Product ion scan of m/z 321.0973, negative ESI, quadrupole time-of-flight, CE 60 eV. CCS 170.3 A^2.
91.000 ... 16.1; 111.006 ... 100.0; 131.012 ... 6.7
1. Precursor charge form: [M-H]-
2. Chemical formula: C15H13F3N4O
3. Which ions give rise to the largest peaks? 131.012 C6H2F3-, 111.006 C6HF2-
4. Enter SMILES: c1ncc(NC(=O)c2cc(F)c(F)cc2F)c(N2CCCC2)n1
5. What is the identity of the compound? 2,4,5-trifluoro-N-[4-(pyrrolidin-1-yl)pyrimidin-5-yl]benzamide
